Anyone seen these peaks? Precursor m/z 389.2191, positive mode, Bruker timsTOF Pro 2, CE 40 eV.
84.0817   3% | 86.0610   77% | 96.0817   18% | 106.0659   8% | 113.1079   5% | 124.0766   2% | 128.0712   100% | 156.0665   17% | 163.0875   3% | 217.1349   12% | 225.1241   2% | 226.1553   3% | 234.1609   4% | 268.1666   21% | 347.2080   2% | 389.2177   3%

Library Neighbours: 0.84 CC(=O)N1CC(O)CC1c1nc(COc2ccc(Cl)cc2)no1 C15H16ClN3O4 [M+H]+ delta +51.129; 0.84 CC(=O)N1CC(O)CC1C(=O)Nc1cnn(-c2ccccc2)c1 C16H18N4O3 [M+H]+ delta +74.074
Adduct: [M+H]+
Neutral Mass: 388.2111
Candidate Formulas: C13H28N10O2S (+0.2 ppm), C20H28N4O4 (+2.0 ppm), C16H32F3N2O3P (+4.0 ppm); 67 CHNOPSFCl formulas within 10 ppm
Formula: C20H28N4O4
Precursor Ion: C20H29N4O4+
Diagnostic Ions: 84.0817 = tetrahydropyridinium (piperidine type)
Smiles: CC(=O)N1CC(O)CC1C(=O)NC1CCN(CC(=O)Nc2ccccc2)CC1
